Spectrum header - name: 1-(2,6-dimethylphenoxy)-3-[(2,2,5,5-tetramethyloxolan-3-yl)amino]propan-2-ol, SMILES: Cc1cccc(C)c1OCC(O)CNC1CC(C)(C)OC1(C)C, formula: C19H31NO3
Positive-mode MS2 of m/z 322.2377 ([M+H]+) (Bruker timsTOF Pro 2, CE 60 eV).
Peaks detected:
above 30% of base peak:
77.0394 [C6H5+] / 84.0816 [C5H10N+] / 91.0550 [C7H7+] / 105.0704 [C8H9+] / 119.0861 [C9H11+] / 121.0655 [C8H9O+]
5-30%:
79.0550 [C6H7+] / 82.0658 [C5H8N+]
CCS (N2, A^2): 178.9
